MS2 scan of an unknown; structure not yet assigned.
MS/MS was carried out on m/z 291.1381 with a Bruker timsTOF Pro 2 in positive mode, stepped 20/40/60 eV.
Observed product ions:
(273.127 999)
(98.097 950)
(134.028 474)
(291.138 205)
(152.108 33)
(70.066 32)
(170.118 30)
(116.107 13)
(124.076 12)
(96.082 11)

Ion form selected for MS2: [M+H]+
Neutral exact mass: 290.1300
Formula, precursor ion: C12H23N2O4S+
Which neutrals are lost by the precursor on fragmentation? H2O (water) to 273.127
Molecular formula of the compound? C12H22N2O4S
Connectivity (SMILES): CC1(O)CCCN(C(=O)CCN2CCCS2(=O)=O)C1
